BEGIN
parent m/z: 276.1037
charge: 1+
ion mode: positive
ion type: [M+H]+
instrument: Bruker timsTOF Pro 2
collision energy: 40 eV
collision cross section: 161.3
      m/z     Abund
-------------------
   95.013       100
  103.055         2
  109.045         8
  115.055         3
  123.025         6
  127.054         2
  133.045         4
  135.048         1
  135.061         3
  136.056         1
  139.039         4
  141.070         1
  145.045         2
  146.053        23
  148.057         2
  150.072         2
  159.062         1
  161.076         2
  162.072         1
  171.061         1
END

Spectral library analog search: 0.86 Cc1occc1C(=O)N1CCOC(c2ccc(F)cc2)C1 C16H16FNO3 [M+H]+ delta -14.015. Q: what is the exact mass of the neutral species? 275.0958. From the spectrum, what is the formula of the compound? C15H14FNO3. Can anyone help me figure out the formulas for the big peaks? 146.053 C10H7F+, 139.039 C7H7O3+, 123.025 C7H4FO+, 109.045 C7H6F+, 95.013 C5H3O2+. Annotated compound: 2-(4-fluorophenyl)-4-(furan-2-carbonyl)morpholine. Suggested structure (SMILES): O=C(c1ccco1)N1CCOC(c2ccc(F)cc2)C1.
